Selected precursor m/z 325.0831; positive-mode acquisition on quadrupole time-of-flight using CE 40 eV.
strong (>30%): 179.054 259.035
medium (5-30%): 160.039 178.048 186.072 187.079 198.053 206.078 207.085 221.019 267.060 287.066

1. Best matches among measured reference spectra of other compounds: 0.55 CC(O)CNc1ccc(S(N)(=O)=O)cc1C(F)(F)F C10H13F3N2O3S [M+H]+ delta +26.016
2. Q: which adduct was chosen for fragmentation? [M+H]+
3. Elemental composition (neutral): C12H15F3N2O3S
4. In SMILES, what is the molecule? NS(=O)(=O)c1ccc(NCC2(O)CCC2)c(C(F)(F)F)c1
